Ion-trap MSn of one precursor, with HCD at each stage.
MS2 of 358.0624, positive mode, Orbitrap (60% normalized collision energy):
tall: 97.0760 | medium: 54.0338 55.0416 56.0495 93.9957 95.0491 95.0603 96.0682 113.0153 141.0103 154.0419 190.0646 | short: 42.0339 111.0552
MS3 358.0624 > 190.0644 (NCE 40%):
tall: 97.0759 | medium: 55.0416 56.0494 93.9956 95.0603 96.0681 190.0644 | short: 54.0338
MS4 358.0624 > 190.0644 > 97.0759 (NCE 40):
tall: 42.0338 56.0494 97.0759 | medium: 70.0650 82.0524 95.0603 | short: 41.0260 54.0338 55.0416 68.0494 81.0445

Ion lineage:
C14H17ClN3O4S+ -(C8H5ClO2)-> C6H12N3O2S+ -(CH3NO2S)-> C5H9N2+
Q: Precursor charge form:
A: [M+H]+
Q: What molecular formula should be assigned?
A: C14H16ClN3O4S
Q: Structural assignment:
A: Cc1cnn(C)c1S(=O)(=O)N(C)C(C(=O)O)c1ccccc1Cl
